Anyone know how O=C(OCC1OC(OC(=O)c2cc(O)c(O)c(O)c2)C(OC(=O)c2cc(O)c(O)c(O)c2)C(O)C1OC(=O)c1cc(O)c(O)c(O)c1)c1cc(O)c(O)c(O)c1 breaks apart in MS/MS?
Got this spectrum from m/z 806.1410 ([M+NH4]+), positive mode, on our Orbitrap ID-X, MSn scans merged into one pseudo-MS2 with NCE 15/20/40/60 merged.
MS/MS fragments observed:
Mass: 51.023 79.018 97.028 107.013 125.023 131.049 143.034 153.018 159.044 233.045 243.029 261.040 279.051 305.031 449.074 619.097
relative abundance: 35.7 39.0 4.5 6.4 7.3 3.8 11.5 100.0 3.0 5.7 2.4 6.2 11.6 3.7 7.1 12.2
ann: - [C5H3O+] [C5H5O2+] [C6H3O2+] [C6H5O3+] - [C6H7O4+] [C7H5O4+] - - - - - - - -
